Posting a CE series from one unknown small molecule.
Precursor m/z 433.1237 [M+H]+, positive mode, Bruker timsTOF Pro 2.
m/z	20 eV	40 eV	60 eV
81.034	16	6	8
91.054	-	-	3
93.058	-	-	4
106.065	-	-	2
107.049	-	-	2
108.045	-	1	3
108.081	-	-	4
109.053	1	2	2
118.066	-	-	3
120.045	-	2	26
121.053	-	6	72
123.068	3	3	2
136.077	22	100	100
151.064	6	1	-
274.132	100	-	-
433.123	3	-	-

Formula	C21H21FN2O5S
Smiles	COc1ccccc1N(CC(=O)N(C)Cc1ccco1)S(=O)(=O)c1ccc(F)cc1
